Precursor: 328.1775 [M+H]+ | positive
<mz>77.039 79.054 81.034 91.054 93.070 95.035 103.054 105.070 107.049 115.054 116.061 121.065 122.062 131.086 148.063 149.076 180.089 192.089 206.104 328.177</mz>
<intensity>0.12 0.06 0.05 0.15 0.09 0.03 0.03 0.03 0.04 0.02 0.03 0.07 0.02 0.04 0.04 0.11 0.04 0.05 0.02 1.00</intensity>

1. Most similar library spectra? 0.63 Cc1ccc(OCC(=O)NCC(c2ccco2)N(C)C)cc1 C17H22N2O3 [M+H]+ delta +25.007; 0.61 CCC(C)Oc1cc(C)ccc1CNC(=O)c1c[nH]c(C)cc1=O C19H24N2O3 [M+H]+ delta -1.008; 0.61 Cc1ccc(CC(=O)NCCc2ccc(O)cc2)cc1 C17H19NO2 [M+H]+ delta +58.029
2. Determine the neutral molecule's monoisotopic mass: 327.1695
3. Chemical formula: C17H21N5O2
4. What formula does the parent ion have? C17H22N5O2+
5. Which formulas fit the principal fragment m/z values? 121.065 C8H9O+, 93.070 C7H9+, 91.054 C7H7+, 79.054 C6H7+, 77.039 C6H5+
6. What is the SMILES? COCc1cc(N2CCC(C)CC2c2ccco2)n2ncnc2n1
7. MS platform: Bruker timsTOF Pro 2
8. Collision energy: stepped 20/40/60 eV
9. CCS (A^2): 177.3
